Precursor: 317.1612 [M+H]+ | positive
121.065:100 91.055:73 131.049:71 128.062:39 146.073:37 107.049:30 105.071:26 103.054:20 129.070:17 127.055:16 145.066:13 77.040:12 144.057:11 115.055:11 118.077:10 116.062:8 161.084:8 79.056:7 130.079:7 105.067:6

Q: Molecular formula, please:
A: C16H20N4O3
Q: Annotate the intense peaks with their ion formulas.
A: 131.049 C9H7O+, 128.062 C10H8+, 121.065 C8H9O+, 107.049 C7H7O+, 91.055 C7H7+
Q: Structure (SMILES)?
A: C1C(c2ccc(OC)cc2)CCN1C(=O)NCc1nonc1C
Q: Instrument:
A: Bruker timsTOF Pro 2
Q: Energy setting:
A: 60 eV
Q: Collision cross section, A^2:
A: 178.8
